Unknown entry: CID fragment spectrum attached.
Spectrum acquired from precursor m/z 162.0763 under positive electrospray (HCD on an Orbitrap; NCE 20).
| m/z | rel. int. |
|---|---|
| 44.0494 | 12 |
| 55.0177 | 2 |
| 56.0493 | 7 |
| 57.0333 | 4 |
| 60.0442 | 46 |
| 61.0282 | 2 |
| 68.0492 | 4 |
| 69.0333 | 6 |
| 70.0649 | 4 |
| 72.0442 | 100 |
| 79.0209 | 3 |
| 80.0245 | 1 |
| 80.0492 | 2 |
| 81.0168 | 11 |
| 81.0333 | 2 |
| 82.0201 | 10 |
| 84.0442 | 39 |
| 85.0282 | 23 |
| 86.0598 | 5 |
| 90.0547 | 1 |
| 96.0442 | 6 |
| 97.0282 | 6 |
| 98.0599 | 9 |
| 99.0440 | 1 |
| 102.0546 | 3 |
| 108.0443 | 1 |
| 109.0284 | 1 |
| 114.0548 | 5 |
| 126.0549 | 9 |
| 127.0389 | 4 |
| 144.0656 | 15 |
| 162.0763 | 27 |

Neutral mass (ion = [M+H-H2O]+): 162.0763 + 17.0033 = 179.0796 Da.
There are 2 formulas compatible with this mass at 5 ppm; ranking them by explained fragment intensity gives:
C6H13NO5 +1.2 ppm, 84%
Top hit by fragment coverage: C6H13NO5 [+1.2 ppm, RDBE 1]
Identify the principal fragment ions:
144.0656 C6H10NO3+, loss of water (H2O)
126.0549 C6H8NO2+, loss of two waters (H4O2)
85.0282 C4H5O2+, loss of C2H7NO2
84.0442 C4H6NO+, loss of C2H6O3
72.0442 C3H6NO+, loss of C3H6O3
60.0442 C2H6NO+, loss of C4H6O3
44.0494 C2H6N+, loss of C4H6O4
Final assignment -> 2-Amino-2-Deoxy-D-Glucopyranose, C6H13NO5, NC1C(O)OC(CO)C(O)C1O
Which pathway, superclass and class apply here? Carbohydrates > Aminosugars and aminoglycosides
Source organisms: Escherichia coli
